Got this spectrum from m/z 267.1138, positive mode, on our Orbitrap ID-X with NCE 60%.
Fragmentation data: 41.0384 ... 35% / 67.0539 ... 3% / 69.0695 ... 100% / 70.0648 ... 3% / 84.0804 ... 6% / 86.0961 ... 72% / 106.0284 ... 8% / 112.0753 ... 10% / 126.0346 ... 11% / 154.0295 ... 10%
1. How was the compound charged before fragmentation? [M+H]+
2. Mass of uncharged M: 266.1067
3. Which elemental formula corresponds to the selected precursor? C13H16FN2O3+
4. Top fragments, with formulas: 154.0295 C7H5FNO2+, 126.0346 C6H5FNO+, 112.0753 C6H10NO+, 106.0284 C6H4NO+, 86.0961 C5H12N+, 84.0804 C5H10N+, 69.0695 C5H9+, 41.0384 C3H5+
5. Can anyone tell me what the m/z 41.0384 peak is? C3H5+
6. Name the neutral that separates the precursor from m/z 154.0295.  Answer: C6H11NO
7. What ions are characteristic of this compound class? 84.0804 = tetrahydropyridinium (piperidine type)
8. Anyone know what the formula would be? C13H15FN2O3
9. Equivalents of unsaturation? 7
10. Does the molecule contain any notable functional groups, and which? carboxylic acid, urea, benzene ring, piperidine, aryl fluoride
11. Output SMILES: O=C(O)c1ccc(NC(=O)N2CCCCC2)c(F)c1
